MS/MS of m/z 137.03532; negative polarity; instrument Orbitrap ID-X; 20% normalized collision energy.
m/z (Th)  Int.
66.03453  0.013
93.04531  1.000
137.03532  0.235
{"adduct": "[M-H]-", "formula": "C6H6N2O2", "name": "urocanic acid", "smiles": "c1ncc(C=CC(=O)O)[nH]1"}
